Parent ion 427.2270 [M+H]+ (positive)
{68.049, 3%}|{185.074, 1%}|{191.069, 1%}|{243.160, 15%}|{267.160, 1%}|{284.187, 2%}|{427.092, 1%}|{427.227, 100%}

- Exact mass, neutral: 426.2202
- Formulas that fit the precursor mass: C27H32F2S (+1.0 ppm), C22H30N6OS (-1.1 ppm), C16H29F3N6O4 (-1.2 ppm), C24H31ClN4O (+2.5 ppm), C16H35ClN6O3S (+4.1 ppm); 57 CHNOPSFCl formulas within 5 ppm
- Neutral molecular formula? C22H30N6OS
- Proposed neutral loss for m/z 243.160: C8H12N2OS
- What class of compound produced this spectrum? Organic acids and derivatives > Carboxylic acids and derivatives > Amino acids, peptides, and analogues
- Putative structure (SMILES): C1NC(C(=O)N2CCSC2)CC1N1CCN(c2cc(C)nn2-c2ccccc2)CC1
- Identified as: Teneligliptin
- Which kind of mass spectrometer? Orbitrap ID-X
- Which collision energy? NCE 20%
